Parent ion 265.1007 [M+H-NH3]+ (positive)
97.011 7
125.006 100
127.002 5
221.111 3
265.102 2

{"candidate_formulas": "C13H19N3O2S (+0.6 ppm), C13H16F5N (-1.1 ppm), C10H20FN3O3S (-3.4 ppm), C15H17F2NO2 (-9.8 ppm); 22 CHNOPSFCl formulas within 10 ppm", "formula": "C13H19N3O2S", "fragments": "125.006 C6H5OS+; 97.011 C5H5S+", "smiles": "Cc1ccc(C(=O)N2CCCCC2CNC(N)=O)s1", "instrument": "Bruker timsTOF Pro 2", "collision_energy": "20/40/60 eV combined", "ccs": "157.0"}
